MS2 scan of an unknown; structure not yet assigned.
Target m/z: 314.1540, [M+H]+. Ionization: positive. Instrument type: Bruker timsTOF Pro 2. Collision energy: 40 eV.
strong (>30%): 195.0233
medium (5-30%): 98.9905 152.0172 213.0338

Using [M+H]+, the arithmetic 314.1540 - 1.0073 gives 313.1467 Da for M.
Candidates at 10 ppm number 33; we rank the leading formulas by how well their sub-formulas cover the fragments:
C11H24FN3O4S -1.4 ppm, 100%
C14H23N3O3S +2.3 ppm, 100%
C11H25Cl2N5O +9.9 ppm, 90%
C12H28NO4PS -3.0 ppm, 79%
C15H16FN7 +5.1 ppm, 79%
Equal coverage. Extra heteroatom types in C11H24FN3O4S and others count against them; C14H23N3O3S stands (+2.3 ppm, RDBE 5).
Interpretation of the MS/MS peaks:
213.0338 C8H9N2O3S+, loss of C6H15N
195.0233 C8H7N2O2S+, loss of C6H17NO
152.0172 C7H6NOS+, loss of C7H18N2O2
The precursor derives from ethyl 5-methyl-2-(2-{[methyl(propan-2-yl)carbamoyl]amino}ethyl)-1,3-thiazole-4-carboxylate (C14H23N3O3S), SMILES CCOC(=O)c1nc(CCNC(=O)N(C)C(C)C)sc1C.
